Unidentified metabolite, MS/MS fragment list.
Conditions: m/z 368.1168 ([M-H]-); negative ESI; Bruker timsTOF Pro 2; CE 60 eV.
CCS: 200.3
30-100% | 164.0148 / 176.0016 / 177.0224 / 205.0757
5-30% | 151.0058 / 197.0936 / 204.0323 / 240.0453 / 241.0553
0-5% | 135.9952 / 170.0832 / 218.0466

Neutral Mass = 369.1244
Precursor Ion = C20H19ClN3O2-
Fragments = 241.0553 C14H10ClN2-; 204.0323 C10H7ClN3-; 177.0224 C9H6ClN2-; 176.0016 C8H3ClN3-; 151.0058 C7H4ClN2-; 135.9952 C7H3ClN-
Formula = C20H20ClN3O2
Rdbe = 12
Groups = carboxylic acid; tertiary amine; benzene ring; pyrrolidine; imidazole; aryl chloride
Smiles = O=C(O)C1CCCN1Cc1nc2cc(Cl)ccc2n1Cc1ccccc1
Name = 1-[(1-benzyl-5-chloro-1H-1,3-benzodiazol-2-yl)methyl]pyrrolidine-2-carboxylic acid
